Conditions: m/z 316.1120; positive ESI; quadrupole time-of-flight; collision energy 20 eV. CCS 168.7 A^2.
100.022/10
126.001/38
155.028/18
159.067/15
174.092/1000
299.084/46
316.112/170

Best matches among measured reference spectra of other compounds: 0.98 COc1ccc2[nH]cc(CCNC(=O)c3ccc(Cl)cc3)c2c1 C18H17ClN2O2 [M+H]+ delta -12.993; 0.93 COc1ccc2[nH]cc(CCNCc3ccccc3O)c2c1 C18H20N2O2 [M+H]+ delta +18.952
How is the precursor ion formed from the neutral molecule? [M+H]+
Exact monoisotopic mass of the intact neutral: 315.1041
Candidate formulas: C16H17N3O2S (+1.8 ppm), C10H20Cl2FN5O (+5.8 ppm), C12H23ClFNO3S (-7.6 ppm); 48 CHNOPSFCl formulas within 10 ppm
Determine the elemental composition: C16H17N3O2S
Parent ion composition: C16H18N3O2S+
Predicted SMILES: COc1cccc2[nH]cc(CCNC(=O)c3scnc3C)c12
